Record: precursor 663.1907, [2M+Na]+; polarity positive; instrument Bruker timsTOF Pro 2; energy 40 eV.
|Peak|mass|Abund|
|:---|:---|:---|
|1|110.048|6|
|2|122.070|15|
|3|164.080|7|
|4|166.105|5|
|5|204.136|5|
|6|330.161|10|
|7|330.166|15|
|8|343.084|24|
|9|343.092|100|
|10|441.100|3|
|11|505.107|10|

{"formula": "C16H17FN2O2S", "precursor_ion": "C32H34F2N4NaO4S2+", "groups": "urea, benzene ring, morpholine, thiophene, aryl fluoride", "name": "2-(3-fluorophenyl)-N-[(thiophen-2-yl)methyl]morpholine-4-carboxamide", "smiles": "O=C(NCc1cccs1)N1CCOC(c2cccc(F)c2)C1"}
